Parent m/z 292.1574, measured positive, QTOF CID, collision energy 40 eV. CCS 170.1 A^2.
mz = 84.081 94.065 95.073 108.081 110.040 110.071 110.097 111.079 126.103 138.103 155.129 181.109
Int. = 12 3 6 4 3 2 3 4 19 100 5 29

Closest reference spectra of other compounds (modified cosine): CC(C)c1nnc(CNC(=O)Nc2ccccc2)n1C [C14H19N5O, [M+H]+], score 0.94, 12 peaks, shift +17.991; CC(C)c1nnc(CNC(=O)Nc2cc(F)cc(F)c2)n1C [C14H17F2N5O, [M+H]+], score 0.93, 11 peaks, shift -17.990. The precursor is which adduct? [M+H]+. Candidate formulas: C16H22ClN3 (-0.3 ppm), C11H19F2N5O2 (-1.9 ppm), C14H18FN5O (+2.0 ppm), C17H17N5 (+5.9 ppm); 16 CHNOPSFCl formulas within 10 ppm. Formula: C14H18FN5O. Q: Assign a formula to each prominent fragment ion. 181.109 C8H13N4O+, 155.129 C7H15N4+, 138.103 C7H12N3+, 126.103 C6H12N3+, 94.065 C6H8N+. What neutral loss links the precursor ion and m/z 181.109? C6H6FN. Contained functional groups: urea, benzene ring, aryl fluoride. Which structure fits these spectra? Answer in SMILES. CC(C)c1nnc(CNC(=O)Nc2ccccc2F)n1C. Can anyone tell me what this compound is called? 1-(2-fluorophenyl)-3-{[4-methyl-5-(propan-2-yl)-4H-1,2,4-triazol-3-yl]methyl}urea.
